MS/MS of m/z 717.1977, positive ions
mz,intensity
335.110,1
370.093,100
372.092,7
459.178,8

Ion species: [2M+Na]+
Neutral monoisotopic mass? 347.1037
Molecular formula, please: C17H18ClN3O3
Instrument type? Bruker timsTOF Pro 2
Which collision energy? 40 eV
CCS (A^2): 260.6
